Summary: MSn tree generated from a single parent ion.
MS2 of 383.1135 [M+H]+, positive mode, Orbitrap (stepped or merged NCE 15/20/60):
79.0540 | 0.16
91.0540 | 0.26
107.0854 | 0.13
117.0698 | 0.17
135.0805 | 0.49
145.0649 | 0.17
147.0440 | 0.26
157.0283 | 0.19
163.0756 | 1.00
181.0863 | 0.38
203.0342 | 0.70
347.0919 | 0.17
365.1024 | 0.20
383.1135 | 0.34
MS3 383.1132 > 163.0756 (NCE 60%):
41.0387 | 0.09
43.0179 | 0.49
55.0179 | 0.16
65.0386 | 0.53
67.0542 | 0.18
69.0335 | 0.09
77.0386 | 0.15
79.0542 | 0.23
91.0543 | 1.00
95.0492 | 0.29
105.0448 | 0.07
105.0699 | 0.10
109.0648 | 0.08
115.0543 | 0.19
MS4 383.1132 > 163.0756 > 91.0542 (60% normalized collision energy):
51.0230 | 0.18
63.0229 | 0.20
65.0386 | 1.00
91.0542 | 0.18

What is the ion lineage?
C21H19O7+ -(C11H8O5)-> C10H11O2+ -(C3H4O2)-> C7H7+
Formula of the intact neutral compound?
C21H18O7
Inferred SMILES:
CC1=CC(CC2(C)OC2COc2c3occc3cc3ccc(=O)oc23)OC1=O
Common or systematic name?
2',3'-Epoxyindicolactone
